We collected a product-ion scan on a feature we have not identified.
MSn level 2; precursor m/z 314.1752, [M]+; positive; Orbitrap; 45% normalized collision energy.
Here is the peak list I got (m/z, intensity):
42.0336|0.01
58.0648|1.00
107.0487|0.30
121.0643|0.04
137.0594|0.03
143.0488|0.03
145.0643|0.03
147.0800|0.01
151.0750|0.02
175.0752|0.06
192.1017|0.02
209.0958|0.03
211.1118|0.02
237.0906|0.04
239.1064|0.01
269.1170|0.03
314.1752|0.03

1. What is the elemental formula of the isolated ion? C19H24NO3+
2. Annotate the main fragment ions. 175.0752 C11H11O2+, 107.0487 C7H7O+, 58.0648 C3H8N+
3. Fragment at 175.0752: C11H11O2+
4. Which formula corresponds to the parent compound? C19H24NO3+
5. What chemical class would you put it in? Organoheterocyclic compounds / Isoquinolines and derivatives
6. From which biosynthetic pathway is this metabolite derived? Alkaloids > Tyrosine alkaloids > Isoquinoline alkaloids
7. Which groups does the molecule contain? phenol, methoxy, quaternary ammonium, benzene ring
8. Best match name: Magnocurarine
9. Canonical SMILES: COc1cc2c(cc1O)C(Cc1ccc(O)cc1)[N+](C)(C)CC2
10. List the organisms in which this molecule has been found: Lindera megaphylla, Lindera angustifolia
